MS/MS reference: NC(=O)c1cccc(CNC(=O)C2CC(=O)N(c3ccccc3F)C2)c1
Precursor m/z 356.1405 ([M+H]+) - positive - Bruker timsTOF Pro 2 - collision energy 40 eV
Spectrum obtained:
# Mid [5–30 %]
117.0704 119.0494 134.0607 135.0446 178.0671 188.0712 216.0659 238.1027 339.1133
# High [> 30 %]
124.0564 212.0877 240.0825
Ion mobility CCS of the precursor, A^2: 175.4
